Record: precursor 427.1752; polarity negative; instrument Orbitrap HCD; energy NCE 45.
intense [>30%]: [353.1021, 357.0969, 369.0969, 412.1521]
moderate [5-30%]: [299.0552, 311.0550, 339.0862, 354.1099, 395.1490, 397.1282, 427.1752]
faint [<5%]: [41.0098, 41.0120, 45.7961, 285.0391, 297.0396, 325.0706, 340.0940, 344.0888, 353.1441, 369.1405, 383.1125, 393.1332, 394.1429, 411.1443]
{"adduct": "[M-H]-", "neutral_losses": "CH3 (a methyl radical) to 412.1521, CH4O (methanol) to 395.1490", "formula": "C24H28O7", "groups": "phenol; alcohol; methoxy; benzene ring; prenyl", "smiles": "c1(OC)c(O)cc2oc3cc(O)c(CCC(C)(C)O)c(O)c3c(=O)c2c1CC=C(C)C", "name": "Cratoxylone", "main_family": "Clusiaceae"}
